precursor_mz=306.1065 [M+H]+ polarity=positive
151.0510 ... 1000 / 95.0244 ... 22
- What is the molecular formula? C12H14F3N3O3
- Which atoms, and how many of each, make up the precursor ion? C12H15F3N3O3+
- Suggested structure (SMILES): COC1(C(F)(F)F)CN(C(=O)c2cc3n(n2)CCCO3)C1
- MS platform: Bruker timsTOF Pro 2
- Which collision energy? 40 eV
- CCS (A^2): 160.1
